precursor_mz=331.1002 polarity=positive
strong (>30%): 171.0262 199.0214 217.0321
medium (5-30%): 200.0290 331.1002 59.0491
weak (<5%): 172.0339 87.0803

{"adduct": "[M+H]+", "neutral_mass": "330.0926", "formula": "C18H18O4S", "fragments": "217.0321 C12H9O2S+, 200.0290 C12H8OS+, 199.0214 C12H7OS+, 171.0262 C11H7S+, 59.0491 C3H7O+", "smiles": "CCOC(=O)C(C)(C)Oc1cccc2c3ccccc3[s+]([O-])c12", "instrument": "Orbitrap ID-X", "collision_energy": "merged NCE 20/30/60"}
